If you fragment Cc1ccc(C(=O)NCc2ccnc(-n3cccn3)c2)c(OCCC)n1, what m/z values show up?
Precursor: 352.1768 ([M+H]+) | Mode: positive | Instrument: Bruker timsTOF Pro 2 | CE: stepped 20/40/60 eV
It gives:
352.177 → 41 [C19H22N5O2+]
310.130 → 52 [C16H16N5O2+]
292.120 → 4 [C16H14N5O+]
217.145 → 3
178.087 → 4 [C10H12NO2+]
175.099 → 40 [C9H11N4+]
158.072 → 10 [C9H8N3+]
146.072 → 4 [C8H8N3+]
136.040 → 100 [C7H6NO2+]
131.061 → 4 [C8H7N2+]
108.045 → 12 [C6H6NO+]
80.050 → 6 [C5H6N+]
